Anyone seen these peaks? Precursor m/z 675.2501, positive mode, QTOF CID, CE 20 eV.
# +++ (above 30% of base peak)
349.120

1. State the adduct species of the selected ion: [2M+Na]+
2. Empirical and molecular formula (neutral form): C15H22N2O4S
